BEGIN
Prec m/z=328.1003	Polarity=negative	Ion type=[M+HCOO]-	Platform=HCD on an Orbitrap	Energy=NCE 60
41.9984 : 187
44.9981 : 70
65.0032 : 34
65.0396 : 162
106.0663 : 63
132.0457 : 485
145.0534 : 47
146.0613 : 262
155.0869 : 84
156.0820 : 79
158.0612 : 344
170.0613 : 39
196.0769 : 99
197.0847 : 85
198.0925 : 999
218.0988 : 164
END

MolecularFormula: C14H15F2NO3
Q: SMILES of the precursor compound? CC(F)(F)C1(C(=O)Nc2cccc(CC(=O)O)c2)CC1
